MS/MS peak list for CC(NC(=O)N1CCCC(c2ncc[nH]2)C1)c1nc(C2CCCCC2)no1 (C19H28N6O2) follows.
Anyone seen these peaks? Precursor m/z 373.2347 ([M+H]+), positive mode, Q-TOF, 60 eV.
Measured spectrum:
69.045 3% = C3H5N2+
81.045 37% = C4H5N2+
83.061 6% = C4H7N2+
95.061 24% = C5H7N2+
106.053 7% = C6H6N2+
107.061 14% = C6H7N2+
108.068 10% = C6H8N2+
109.040 5% = C5H5N2O+
119.061 12% = C7H7N2+
120.068 10% = C7H8N2+
121.076 27% = C7H9N2+
122.084 25% = C7H10N2+
123.092 34% = C7H11N2+
133.076 18% = C8H9N2+
135.092 43% = C8H11N2+
149.071 14% = C8H9N2O+
151.087 4% = C8H11N2O+
152.119 12% = C8H14N3+
161.072 9% = C9H9N2O+
178.098 100% = C9H12N3O+
CCS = 198.0
